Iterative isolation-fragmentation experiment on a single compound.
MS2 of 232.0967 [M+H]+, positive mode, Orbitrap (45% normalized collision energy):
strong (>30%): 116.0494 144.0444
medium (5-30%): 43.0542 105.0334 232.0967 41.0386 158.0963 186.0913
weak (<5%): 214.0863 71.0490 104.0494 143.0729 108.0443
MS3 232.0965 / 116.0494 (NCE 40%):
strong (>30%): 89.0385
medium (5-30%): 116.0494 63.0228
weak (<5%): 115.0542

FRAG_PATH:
C13H14NO3+, minus C5H8O3 gives C8H6N+
Write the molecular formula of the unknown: C13H13NO3. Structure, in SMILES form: CC(C)c1oc(-c2ccccc2)nc1C(=O)O.
